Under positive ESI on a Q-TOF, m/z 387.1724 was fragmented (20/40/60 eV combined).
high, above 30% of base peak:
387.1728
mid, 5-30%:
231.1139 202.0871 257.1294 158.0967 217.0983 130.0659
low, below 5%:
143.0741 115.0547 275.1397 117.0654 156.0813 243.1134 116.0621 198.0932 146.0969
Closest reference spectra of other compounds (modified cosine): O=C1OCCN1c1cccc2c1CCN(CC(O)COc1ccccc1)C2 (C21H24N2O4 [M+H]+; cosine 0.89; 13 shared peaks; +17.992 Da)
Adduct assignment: [M+H]+
Exact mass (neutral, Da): 386.1642
Which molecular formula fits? C21H23FN2O4
Major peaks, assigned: 158.0967 C11H12N+, 115.0547 C9H7+
Elucidated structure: O=C1OCCN1c1cccc2c1CCN(CC(O)COc1ccc(F)cc1)C2
